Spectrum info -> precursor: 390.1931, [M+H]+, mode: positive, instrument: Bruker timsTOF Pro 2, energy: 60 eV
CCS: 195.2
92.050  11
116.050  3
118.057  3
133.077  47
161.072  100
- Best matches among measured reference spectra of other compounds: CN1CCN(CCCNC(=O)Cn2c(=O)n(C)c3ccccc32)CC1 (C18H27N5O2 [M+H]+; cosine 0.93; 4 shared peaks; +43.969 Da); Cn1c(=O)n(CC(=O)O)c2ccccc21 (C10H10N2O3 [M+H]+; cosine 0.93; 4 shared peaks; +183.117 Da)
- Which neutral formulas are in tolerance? C22H23N5O2 (+1.7 ppm), C12H29FN5O6P (+4.8 ppm), C10H29FN9O2PS (-7.3 ppm), C20H33Cl2NO2 (-7.7 ppm), C12H26F3N7O2S (+9.6 ppm); 77 CHNOPSFCl formulas within 10 ppm
- Which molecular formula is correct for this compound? C22H23N5O2
- Elemental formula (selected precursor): C22H24N5O2+
- Which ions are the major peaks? 161.072 C9H9N2O+, 133.077 C8H9N2+, 92.050 C6H6N+
- Substructure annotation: amide, tertiary amine, nitrile, benzene ring, piperazine, imidazole
- Inferred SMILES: Cn1c(=O)n(CC(=O)N2CCN(Cc3ccc(C#N)cc3)CC2)c2ccccc21
